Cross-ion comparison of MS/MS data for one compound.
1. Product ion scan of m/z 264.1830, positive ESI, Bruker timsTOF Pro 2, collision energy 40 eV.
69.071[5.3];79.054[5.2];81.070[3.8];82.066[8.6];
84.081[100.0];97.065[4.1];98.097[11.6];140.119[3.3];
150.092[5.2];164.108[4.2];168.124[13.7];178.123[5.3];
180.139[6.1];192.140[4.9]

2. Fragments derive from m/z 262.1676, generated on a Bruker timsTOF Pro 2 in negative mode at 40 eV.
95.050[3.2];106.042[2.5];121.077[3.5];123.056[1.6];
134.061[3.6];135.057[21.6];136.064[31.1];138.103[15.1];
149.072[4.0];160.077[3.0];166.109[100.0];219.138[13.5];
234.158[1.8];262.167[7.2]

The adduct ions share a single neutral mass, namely 263.1757 from 264.1830 as [M+H]+, 263.1749 from 262.1676 as [M-H]-.
{"formula": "C13H21N5O", "fragments": "from the [M-H]- precursor, 166.109 C7H12N5-; 138.103 C7H12N3-; 136.064 C5H6N5-; 95.050 C6H7O-", "smiles": "CC(C(=O)N1CCCCC1Cc1nn[nH]n1)C1CC1"}
